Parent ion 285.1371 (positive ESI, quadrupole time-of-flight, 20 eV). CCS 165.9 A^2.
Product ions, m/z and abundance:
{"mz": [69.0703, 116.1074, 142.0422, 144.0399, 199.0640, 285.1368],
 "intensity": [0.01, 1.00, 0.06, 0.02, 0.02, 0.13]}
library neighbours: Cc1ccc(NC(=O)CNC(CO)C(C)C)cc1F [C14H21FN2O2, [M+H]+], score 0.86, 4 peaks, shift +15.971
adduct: [M+H]+
neutral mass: 284.1292
formula: C14H21ClN2O2
fragments: 142.0422 C7H9ClN+, 116.1074 C6H14NO+
smiles: Cc1cccc(Cl)c1NC(=O)CNC(CO)C(C)C
